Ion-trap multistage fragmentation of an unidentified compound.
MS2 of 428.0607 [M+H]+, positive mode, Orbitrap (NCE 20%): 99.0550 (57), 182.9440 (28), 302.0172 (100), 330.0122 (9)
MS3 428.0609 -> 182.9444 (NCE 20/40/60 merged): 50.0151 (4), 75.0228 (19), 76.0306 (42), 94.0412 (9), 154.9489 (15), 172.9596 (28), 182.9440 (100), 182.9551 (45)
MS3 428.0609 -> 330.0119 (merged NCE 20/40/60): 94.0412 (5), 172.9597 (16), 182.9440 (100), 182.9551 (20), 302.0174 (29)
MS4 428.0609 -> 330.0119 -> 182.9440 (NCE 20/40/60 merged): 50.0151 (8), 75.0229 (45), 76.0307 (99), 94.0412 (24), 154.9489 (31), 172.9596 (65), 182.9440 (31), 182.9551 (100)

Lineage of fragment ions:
C20H19BrN3O3+ -(C13H15N3O2)-> C7H4BrO+
C20H19BrN3O3+ -(C4H6N2O)-> C16H13BrNO2+ -(C9H9NO)-> C7H4BrO+
Q: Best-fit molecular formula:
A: C20H18BrN3O3
Q: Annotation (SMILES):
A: N(C(=O)C(Cc1ccccc1)NC(=O)c1cccc(Br)c1)c1cc(C)on1
